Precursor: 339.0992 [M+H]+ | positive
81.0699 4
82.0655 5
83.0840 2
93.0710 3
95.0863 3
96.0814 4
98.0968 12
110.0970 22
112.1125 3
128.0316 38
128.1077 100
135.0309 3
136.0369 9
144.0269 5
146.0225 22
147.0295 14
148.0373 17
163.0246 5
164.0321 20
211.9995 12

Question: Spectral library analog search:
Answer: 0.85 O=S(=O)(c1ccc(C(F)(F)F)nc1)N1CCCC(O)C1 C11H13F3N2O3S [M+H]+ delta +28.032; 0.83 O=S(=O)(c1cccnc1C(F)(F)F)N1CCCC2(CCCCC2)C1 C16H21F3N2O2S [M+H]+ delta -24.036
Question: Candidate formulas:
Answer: C13H17F3N2O3S (+2.1 ppm), C11H14N8O3S (+2.9 ppm), C16H16F2N2O2S (+5.5 ppm), C13H14F4N2O4 (+8.7 ppm), C10H19Cl2F3N4O (+9.2 ppm); 98 CHNOPSFCl formulas within 10 ppm
Question: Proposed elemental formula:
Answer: C13H17F3N2O3S
Question: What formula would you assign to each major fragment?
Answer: 211.9995 C6H5F3NO2S+; 148.0373 C6H5F3N+; 128.1077 C7H14NO+; 110.0970 C7H12N+; 98.0968 C6H12N+; 96.0814 C6H10N+; 82.0655 C5H8N+; 81.0699 C6H9+
Question: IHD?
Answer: 5
Question: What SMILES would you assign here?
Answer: C1CCN(S(=O)(=O)c2ccc(C(F)(F)F)nc2)C(CO)C1C
Question: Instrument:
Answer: Bruker timsTOF Pro 2
Question: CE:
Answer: 40 eV
Question: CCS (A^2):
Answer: 169.9
